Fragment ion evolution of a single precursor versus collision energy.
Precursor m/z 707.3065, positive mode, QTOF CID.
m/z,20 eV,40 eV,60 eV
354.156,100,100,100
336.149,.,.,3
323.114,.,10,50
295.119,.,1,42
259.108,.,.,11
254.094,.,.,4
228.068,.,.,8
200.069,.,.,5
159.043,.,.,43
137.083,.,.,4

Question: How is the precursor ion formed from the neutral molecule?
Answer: [2M+H]+
Question: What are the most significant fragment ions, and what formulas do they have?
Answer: 354.156 C18H20N5O3+; 323.114 C17H15N4O3+; 295.119 C16H15N4O2+; 259.108 C14H15N2O3+; 159.043 C10H7O2+
Question: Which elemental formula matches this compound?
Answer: C18H19N5O3
Question: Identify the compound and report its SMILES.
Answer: CNC(=O)C1Cn2c(C)nnc2CN1C(=O)c1cc2cc(C)ccc2o1
